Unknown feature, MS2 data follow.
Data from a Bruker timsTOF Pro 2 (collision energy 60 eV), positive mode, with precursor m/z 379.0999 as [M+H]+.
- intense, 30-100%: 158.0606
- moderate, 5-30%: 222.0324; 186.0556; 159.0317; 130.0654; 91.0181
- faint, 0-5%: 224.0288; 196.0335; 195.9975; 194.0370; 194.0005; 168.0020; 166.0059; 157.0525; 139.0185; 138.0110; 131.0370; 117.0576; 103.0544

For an [M+H]+ ion, the uncharged species has mass 379.0999 - 1.0073 = 378.0926 Da.
Taking C17H19ClN4O2S from the 160 candidates at 10 ppm (+2.4 ppm error, RDBE 10).
My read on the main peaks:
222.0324 C11H9ClNO2+, loss of C6H11N3S
186.0556 C11H8NO2+, loss of C6H12ClN3S
166.0059 C8H5ClNO+, loss of C9H15N3OS
158.0606 C10H8NO+, loss of C7H12ClN3OS
130.0654 C9H8N+, loss of C8H12ClN3O2S
Pieces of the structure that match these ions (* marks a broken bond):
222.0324 *C(=O)c1ccc(Cl)c(N2CCCC2=O)c1
186.0556 *C(=O)c1ccc(*)c(N2CCCC2=O)c1
158.0606 *c1ccc(*)c(N2CCCC2=O)c1
The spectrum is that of N-(5-butyl-1,3,4-thiadiazol-2-yl)-4-chloro-3-(2-oxopyrrolidin-1-yl)benzamide, C17H19ClN4O2S, SMILES CCCCc1nnc(NC(=O)c2ccc(Cl)c(N3CCCC3=O)c2)s1.
